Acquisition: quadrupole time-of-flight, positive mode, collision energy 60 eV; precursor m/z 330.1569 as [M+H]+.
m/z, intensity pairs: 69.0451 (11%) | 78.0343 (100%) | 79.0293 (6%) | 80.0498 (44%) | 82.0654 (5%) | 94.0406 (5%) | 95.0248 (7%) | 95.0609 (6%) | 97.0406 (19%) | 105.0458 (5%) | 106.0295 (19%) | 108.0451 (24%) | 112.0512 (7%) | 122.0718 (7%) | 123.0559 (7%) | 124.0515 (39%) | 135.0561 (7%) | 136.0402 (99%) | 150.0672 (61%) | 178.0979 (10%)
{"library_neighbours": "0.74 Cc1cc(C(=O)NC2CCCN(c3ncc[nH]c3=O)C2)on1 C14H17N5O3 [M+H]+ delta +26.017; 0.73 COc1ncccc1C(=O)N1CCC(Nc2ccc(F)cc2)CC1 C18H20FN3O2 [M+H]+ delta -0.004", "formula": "C16H19N5O3", "fragments": "150.0672 C7H8N3O+, 136.0402 C7H6NO2+, 124.0515 C5H6N3O+, 108.0451 C6H6NO+, 106.0295 C6H4NO+, 97.0406 C4H5N2O+, 80.0498 C5H6N+, 78.0343 C5H4N+", "smiles": "COc1ncccc1C(=O)NC1CCCN(c2ncc[nH]c2=O)C1"}
